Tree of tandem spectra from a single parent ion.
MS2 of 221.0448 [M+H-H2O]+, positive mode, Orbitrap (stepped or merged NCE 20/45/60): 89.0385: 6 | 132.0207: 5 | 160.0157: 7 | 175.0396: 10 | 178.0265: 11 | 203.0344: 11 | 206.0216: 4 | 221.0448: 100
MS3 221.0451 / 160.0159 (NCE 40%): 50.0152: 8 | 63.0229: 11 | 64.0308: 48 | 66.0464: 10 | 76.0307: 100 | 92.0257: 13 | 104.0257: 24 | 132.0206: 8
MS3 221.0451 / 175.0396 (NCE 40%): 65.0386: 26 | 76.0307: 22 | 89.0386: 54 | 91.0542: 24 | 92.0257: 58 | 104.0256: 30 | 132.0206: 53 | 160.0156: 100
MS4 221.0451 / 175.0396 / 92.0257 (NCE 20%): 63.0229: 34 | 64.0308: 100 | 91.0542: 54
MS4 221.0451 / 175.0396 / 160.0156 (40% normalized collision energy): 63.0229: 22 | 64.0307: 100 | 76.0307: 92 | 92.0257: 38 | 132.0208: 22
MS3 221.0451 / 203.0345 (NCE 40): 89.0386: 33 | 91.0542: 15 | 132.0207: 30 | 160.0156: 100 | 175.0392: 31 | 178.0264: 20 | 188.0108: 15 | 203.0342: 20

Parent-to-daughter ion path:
C11H9O5+, minus C2H5O2 gives C9H4O3+
C11H9O5+, minus CH2O2 gives C10H7O3+, minus C4H3O2 gives C6H4O+
C11H9O5+, minus CH2O2 gives C10H7O3+, minus CH3 gives C9H4O3+
C11H9O5+, minus H2O gives C11H7O4+
Question: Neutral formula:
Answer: C11H10O6
Question: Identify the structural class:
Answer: Benzene and substituted derivatives / Benzoic acids and derivatives
Question: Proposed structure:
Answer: COc1cc2c(c(O)c1C(=O)O)C(=O)OCC2
